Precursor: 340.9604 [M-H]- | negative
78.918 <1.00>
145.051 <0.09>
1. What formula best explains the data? C12H11BrN2O3S
2. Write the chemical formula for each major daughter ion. 78.918 Br-
3. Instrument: Orbitrap ID-X
4. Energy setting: NCE 60
